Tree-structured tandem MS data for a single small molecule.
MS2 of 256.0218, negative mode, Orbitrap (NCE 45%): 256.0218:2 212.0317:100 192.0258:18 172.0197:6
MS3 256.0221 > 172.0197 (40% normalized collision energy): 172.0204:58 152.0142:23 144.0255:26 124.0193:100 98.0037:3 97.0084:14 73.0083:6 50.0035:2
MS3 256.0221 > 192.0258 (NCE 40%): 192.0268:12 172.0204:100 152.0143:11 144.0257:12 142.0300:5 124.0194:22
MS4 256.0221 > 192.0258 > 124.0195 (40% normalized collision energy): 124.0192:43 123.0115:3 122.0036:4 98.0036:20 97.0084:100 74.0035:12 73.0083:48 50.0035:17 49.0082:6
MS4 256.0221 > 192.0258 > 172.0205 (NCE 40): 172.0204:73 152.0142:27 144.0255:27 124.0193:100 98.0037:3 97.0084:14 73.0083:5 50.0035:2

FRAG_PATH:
C11H5F3NO3- -(CH2F2O2)-> C10H3FNO-
C11H5F3NO3- -(CHFO2)-> C10H4F2NO- -(CH2F2O)-> C9H2N-
C11H5F3NO3- -(CHFO2)-> C10H4F2NO- -(FH)-> C10H3FNO-
{"adduct": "[M-H]-", "formula": "C11H6F3NO3", "smiles": "O=C(O)c1c[nH]c2c(C(F)(F)F)cccc2c1=O"}
